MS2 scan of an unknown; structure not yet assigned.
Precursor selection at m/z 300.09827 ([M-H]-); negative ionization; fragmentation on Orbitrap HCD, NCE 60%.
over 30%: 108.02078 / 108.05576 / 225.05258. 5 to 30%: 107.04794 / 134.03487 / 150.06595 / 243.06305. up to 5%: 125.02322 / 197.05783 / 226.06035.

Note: [M-H]- assumed; M = 300.09827 + 1.0073 = 301.1055 Da.
Note: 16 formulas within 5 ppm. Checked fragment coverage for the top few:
C10H16ClN7O2 +0.5 ppm, 97%
C9H16N7O3P +1.1 ppm, 100%
C10H15F4N3O3 +2.0 ppm, 86%
C15H15N3O4 -2.4 ppm, 100%
Result: C15H15N3O4 (-2.4 ppm, RDBE 10). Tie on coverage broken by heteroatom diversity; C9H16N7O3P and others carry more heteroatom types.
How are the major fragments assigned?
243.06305 C12H9N3O3-, loss of C3H5O
225.05258 C12H7N3O2-, loss of C3H7O2
Interpreted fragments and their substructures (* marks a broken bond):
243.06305 *Nc1cccnc1Oc1ccc(O*)cc1C(N)=O
225.05258 *Nc1cccnc1Oc1ccc(*)cc1C(N)=O
This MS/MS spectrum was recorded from COc1ccc(Oc2ncccc2NC(C)=O)c(C(N)=O)c1, which has the formula C15H15N3O4.
